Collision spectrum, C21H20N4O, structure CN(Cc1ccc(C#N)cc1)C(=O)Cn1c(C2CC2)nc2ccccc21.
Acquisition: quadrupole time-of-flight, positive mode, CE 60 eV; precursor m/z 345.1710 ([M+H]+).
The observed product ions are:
strong (>30%): 116.0499 157.0771
medium (5-30%): 89.0389 131.0619 156.0693 169.0766 171.0925
weak (<5%): 102.0342 128.0505 130.0658 132.0683 143.0612 145.0769 159.0923
CCS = 188.0
